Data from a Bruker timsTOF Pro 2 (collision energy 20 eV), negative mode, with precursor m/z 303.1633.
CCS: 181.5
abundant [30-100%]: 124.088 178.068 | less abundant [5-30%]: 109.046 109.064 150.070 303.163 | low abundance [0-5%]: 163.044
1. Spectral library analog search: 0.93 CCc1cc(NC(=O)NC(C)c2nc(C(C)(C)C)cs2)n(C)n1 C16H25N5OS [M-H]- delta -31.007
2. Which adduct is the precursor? [M-H]-
3. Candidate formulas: C16H21FN4O (+2.1 ppm), C14H26FN2O2P (-3.3 ppm), C15H26ClFN2O (-3.9 ppm), C17H30Cl2 (-6.2 ppm), C11H24N6O2S (+8.0 ppm); 17 CHNOPSFCl formulas within 10 ppm
4. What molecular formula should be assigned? C16H21FN4O
5. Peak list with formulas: 178.068 C10H9FNO-; 124.088 C6H10N3-; 109.046 C7H6F-
6. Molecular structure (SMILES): c1cc(C(C)NC(=O)Nc2cn(C)nc2CC)cc(F)c1C
7. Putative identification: 3-(3-ethyl-1-methyl-1H-pyrazol-4-yl)-1-[(1R)-1-(3-fluoro-4-methylphenyl)ethyl]urea
